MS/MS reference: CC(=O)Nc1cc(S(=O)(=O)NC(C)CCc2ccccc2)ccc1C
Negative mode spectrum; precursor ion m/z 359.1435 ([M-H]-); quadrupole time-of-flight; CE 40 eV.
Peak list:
- 317.1337:1000
- 169.0202:491
- 185.0399:475
- 105.0586:217
- 212.0399:162
- 147.0684:109
- 254.1186:98
- 244.1146:86
- 227.0474:78
- 359.1410:64
- 186.0351:36
- 224.1118:33
- 132.0435:32
- 170.0344:26
- 224.1071:24
